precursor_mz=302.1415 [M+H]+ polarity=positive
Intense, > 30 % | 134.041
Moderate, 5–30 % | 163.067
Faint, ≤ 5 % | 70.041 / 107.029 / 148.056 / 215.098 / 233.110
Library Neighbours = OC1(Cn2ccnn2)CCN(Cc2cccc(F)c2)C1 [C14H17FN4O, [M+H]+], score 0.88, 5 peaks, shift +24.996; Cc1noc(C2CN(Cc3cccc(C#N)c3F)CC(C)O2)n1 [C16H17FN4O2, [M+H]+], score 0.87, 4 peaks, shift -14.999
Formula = C15H16FN5O
Fragments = 163.067 C9H8FN2+, 134.041 C8H5FN+, 107.029 C7H4F+, 70.041 C2H4N3+
Rdbe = 10
Smiles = c1cc(C#N)cc(CN2CCC(O)(Cn3ccnn3)C2)c1F
Instrument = Bruker timsTOF Pro 2
Collision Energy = 40 eV
Ccs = 162.5
